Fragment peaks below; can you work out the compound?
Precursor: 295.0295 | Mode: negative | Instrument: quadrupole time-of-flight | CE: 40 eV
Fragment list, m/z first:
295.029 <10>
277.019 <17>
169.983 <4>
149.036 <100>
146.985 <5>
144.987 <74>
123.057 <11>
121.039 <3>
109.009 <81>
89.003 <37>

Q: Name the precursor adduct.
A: [M-H]-
Q: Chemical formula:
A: C13H10ClFN2O3
Q: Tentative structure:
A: Cc1cc(NC(=O)c2cc(F)cc(Cl)c2O)c[nH]c1=O
Q: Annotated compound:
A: 3-chloro-5-fluoro-2-hydroxy-N-(5-methyl-6-oxo-1,6-dihydropyridin-3-yl)benzamide
